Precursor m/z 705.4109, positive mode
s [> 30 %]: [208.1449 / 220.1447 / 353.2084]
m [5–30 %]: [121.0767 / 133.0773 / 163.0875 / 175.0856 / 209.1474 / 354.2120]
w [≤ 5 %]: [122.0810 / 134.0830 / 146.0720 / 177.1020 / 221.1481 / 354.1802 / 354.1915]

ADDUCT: [2M+H]+
FORMULA: C19H24N6O
SMILES: CCN1C(=O)CCC(CNc2nc(C)ccc2C#N)C1c1cnn(C)c1
INSTRUMENT: Bruker timsTOF Pro 2
COLLISION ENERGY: 20/40/60 eV combined
CCS: 273.3
